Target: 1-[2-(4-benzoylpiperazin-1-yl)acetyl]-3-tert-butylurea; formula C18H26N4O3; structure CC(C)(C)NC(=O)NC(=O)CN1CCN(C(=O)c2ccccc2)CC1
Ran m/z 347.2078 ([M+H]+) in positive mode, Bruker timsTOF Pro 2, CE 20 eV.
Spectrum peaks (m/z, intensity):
74.096	5
105.034	14
203.118	5
248.140	17
274.119	100
347.209	3
